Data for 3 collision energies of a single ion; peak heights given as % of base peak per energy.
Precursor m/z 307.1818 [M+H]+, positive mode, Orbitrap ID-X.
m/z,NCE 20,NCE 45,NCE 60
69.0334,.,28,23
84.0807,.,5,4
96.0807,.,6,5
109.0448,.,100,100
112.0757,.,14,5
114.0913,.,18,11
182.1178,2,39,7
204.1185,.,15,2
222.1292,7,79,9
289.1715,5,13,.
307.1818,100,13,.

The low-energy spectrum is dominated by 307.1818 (C17H24FN2O2+), the high-energy spectrum by 109.0448 (C7H6F+).
What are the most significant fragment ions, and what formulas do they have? 289.1715 C17H22FN2O+, 222.1292 C13H17FNO+, 204.1185 C13H15FN+, 182.1178 C10H16NO2+, 114.0913 C6H12NO+, 112.0757 C6H10NO+, 109.0448 C7H6F+, 69.0334 C4H5O+
Formula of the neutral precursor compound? C17H23FN2O2
Please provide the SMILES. O=C(NC1CN(Cc2cccc(F)c2)CCC1CO)C1CC1
